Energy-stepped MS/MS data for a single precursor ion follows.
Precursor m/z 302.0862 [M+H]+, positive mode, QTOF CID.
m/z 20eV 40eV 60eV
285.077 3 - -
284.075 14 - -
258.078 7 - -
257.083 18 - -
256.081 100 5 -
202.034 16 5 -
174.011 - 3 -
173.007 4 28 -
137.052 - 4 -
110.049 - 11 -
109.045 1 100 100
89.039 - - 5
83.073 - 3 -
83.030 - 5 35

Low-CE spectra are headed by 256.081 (C12H15FNO2S+); high-CE spectra are headed by 109.045 (C7H6F+).
fragments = 284.075 C13H15FNO3S+; 256.081 C12H15FNO2S+; 202.034 C8H9FNO2S+; 173.007 C7H6FO2S+; 109.045 C7H6F+
formula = C13H16FNO4S
smiles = Cc1cc(F)cc(S(=O)(=O)N2CCCC(C(=O)O)C2)c1
